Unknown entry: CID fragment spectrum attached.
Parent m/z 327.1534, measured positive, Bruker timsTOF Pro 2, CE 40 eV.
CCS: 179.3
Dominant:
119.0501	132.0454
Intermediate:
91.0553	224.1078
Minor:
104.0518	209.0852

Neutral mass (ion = [M+H]+): 327.1534 - 1.0073 = 326.1461 Da.
formula_candidates=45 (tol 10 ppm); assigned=C19H22N2OS; error=+2.6 ppm; rdbe=10
Candidate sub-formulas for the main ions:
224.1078 C15H14NO+, loss of C4H9NS
132.0454 C8H6NO+, loss of C11H17NS
119.0501 C8H7O+, loss of C11H16N2S
91.0553 C7H7+, loss of C12H16N2OS; benzyl/tropylium
Pieces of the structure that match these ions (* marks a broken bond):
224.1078 *Cc1ccccc1NC(=O)c1ccc(C)cc1
132.0454 *NC(=O)c1ccc(C)cc1
119.0501 *C(=O)c1ccc(C)cc1
91.0553 *c1ccc(C)cc1
These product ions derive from Cc1ccc(C(=O)Nc2ccccc2CN2CCSCC2)cc1, molecular formula C19H22N2OS.
